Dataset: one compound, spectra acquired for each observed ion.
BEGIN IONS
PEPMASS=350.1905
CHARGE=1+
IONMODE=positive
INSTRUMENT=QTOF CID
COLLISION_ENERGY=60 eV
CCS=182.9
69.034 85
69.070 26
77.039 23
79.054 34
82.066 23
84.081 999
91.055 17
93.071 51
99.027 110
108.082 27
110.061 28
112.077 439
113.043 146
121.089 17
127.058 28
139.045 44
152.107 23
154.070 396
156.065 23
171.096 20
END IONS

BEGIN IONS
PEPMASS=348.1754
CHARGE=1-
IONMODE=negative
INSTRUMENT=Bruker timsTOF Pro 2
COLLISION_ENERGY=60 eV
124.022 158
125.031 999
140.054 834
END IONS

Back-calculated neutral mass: 349.1832 from 350.1905 as [M+H]+; 349.1827 from 348.1754 as [M-H]-.
Formula: C18H27N3O2S
Fragments: from the [M+H]+ precursor, 154.070 C8H12NS+, 139.045 C7H9NS+, 112.077 C6H10NO+, 84.081 C5H10N+, 69.034 C4H5O+
Smiles: CC(C)(C)c1csc(CNC(=O)C2CCCN(C(=O)C3CC3)C2)n1
